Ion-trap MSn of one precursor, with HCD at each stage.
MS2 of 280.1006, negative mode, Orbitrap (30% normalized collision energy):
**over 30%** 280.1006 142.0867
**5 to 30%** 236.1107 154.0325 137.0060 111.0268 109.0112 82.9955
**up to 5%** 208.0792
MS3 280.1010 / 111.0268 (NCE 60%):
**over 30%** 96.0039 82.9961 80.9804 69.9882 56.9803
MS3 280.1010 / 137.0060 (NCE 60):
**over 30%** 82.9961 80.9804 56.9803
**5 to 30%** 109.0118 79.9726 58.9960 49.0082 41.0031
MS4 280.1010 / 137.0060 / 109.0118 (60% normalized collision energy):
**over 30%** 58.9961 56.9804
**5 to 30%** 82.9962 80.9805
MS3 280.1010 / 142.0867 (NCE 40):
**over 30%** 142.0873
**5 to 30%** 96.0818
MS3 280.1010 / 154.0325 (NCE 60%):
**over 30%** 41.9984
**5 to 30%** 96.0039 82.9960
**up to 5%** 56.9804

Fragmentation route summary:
C14H18NO3S-, minus C8H11NO3 gives C6H7S-
C14H18NO3S-, minus C7H13NO2 gives C7H5OS-, minus CO gives C6H5S-
C14H18NO3S-, minus C7H6OS gives C7H12NO2-
C14H18NO3S-, minus C7H10O2 gives C7H8NOS-
ADDUCT	[M-H]-
FORMULA	C14H19NO3S
SMILES	O=C(O)CC1CCN(C(=O)CCc2ccsc2)CC1
